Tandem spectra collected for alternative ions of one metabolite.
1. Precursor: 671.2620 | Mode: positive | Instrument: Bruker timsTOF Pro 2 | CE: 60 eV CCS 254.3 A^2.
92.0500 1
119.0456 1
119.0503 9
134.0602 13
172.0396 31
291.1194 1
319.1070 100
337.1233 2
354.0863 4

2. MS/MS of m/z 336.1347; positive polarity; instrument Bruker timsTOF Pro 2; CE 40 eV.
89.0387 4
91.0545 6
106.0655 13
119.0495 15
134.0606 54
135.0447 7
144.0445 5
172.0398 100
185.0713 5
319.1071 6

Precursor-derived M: 335.1274 from 671.2620 as [2M+H]+, 335.1274 from 336.1347 as [M+H]+.
{"formula": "C19H17N3O3", "fragments": "from the [2M+H]+ precursor, 319.1070 C19H15N2O3+; 172.0396 C10H6NO2+; 134.0602 C8H8NO+; 119.0503 C8H7O+", "smiles": "o1cncc1-c1ccc(C(=O)N(C)Cc2cccc(C(N)=O)c2)cc1"}
